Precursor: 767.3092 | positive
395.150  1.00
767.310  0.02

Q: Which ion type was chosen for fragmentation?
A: [2M+Na]+
Q: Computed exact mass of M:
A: 372.1598
Q: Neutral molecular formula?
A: C19H21FN4O3
Q: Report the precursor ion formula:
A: C38H42F2N8NaO6+
Q: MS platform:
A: Bruker timsTOF Pro 2
Q: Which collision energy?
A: 20/40/60 eV combined
Q: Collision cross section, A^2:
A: 283.4
